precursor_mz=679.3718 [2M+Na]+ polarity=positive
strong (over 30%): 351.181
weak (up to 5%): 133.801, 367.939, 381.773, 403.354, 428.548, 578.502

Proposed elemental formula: C18H24N4O2
Instrument: Bruker timsTOF Pro 2
Which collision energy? 20 eV
Collision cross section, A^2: 261.2
